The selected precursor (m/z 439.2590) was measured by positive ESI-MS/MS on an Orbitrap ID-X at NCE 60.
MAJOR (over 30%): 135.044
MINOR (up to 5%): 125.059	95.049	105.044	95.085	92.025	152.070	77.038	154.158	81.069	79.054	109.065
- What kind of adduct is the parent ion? [M+H]+
- Computed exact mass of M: 438.2519
- Which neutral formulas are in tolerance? C26H34N2O4 (-0.3 ppm), C20H40Cl2N4O2 (-2.5 ppm), C21H43ClN2OS2 (+2.7 ppm), C19H31FN8O3 (+3.2 ppm); 41 CHNOPSFCl formulas within 5 ppm
- Chemical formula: C26H34N2O4
- rdbe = 11
- Functional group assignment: amide, methoxy, benzene ring
- Resolved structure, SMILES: COc1ccc(C(=O)NCC2(C)CC(NC(=O)c3ccc(OC)cc3)CC(C)(C)C2)cc1
